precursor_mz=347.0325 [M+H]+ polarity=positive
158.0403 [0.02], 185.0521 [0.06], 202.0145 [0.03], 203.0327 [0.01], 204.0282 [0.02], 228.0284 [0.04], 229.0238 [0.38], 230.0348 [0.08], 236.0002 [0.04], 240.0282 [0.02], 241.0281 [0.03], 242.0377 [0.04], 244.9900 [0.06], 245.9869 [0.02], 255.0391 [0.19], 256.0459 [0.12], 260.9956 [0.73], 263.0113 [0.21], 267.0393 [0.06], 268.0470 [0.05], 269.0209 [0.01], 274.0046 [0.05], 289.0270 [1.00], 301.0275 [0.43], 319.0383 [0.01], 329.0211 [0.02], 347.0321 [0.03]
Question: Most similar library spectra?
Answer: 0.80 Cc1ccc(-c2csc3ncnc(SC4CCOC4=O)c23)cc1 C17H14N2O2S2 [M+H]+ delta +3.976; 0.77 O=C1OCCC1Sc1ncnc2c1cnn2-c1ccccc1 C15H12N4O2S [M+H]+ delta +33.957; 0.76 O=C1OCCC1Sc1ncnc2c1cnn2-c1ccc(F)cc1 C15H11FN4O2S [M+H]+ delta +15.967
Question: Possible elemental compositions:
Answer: C18H6F4O3 (-0.2 ppm), C16H11FN2O2S2 (+1.8 ppm), C11H3F5N6O2 (+4.2 ppm); 139 CHNOPSFCl formulas within 10 ppm
Question: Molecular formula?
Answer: C16H11FN2O2S2
Question: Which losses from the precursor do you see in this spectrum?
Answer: CH2O2 (formic acid (or H2O + CO)) to 301.0275
Question: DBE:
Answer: 12
Question: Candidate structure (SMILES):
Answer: O=C1OCCC1Sc1ncnc2scc(-c3ccc(F)cc3)c12
Question: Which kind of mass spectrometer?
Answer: Bruker timsTOF Pro 2
Question: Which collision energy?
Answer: 40 eV
Question: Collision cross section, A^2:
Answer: 171.0
